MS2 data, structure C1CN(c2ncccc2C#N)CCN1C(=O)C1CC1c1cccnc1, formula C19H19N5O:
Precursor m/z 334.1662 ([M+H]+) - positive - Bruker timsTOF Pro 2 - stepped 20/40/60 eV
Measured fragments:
91.055 302 C7H7+
117.058 288 C8H7N+
118.066 744 C8H8N+
128.050 44 C9H6N+
146.063 999
189.114 260 C10H13N4+
334.167 828 C19H20N5O+
